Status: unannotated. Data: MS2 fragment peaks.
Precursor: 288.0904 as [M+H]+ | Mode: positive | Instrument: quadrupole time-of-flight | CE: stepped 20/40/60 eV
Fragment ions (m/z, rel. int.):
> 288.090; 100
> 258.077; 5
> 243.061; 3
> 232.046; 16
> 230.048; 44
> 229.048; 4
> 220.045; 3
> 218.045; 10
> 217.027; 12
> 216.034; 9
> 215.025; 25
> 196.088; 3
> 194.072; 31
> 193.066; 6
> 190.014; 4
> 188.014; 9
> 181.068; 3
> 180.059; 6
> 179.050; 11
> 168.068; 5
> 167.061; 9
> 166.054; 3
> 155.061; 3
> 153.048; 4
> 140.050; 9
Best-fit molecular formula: C15H14ClN3O. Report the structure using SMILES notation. Cc1cc(Cl)c2ncc(C#N)c(N3CC(CO)C3)c2c1.
